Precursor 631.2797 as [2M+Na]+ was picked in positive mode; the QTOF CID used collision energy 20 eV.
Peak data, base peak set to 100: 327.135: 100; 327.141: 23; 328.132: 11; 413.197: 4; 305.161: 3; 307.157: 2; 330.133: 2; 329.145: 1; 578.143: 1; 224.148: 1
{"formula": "C13H24N2O4S", "smiles": "C1CC(C(N)=O)CN(C(=O)CS(=O)(=O)CC(C)C)C1C", "name": "6-methyl-1-[2-(2-methylpropanesulfonyl)acetyl]piperidine-3-carboxamide"}
